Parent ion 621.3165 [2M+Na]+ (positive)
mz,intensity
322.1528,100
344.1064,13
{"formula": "C17H21N3O2", "fragments": "322.1528 C17H21N3NaO2+", "instrument": "Bruker timsTOF Pro 2", "collision_energy": "40 eV", "ccs": "249.7"}
